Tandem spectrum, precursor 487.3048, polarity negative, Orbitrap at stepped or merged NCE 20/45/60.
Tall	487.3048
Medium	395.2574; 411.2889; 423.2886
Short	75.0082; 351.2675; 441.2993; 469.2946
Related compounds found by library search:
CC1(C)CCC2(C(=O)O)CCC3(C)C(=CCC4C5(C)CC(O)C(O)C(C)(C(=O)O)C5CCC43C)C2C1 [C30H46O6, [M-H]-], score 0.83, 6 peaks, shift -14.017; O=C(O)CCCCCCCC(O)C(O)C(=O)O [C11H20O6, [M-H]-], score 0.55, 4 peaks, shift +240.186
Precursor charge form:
[M-H]-
Candidate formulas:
C23H45N4O5P (-1.4 ppm), C27H46F2O3S (-3.1 ppm), C23H37FN10O (-3.1 ppm), C29H44O6 (-3.5 ppm); 51 CHNOPSFCl formulas within 5 ppm
What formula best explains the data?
C29H44O6
Exercise: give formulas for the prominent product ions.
469.2946 C29H41O5-; 441.2993 C28H41O4-; 423.2886 C28H39O3-; 411.2889 C27H39O3-; 395.2574 C26H35O3-
Neutral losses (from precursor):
H2O (water) to 469.2946, CH2O2 (formic acid (or H2O + CO)) to 441.2993
Identify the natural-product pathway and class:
Terpenoids / Triterpenoids / Oleanane triterpenoids
Functional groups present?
carboxylic acid, alcohol
Connectivity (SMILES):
CC1(C)CCC2(C(=O)O)CCC3=C(CCC4C3(C)CCC3C4(C)CC(O)C(O)C3(C)C(=O)O)C2C1
State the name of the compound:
Polygalic acid
Taxa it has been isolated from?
Bellis perennis
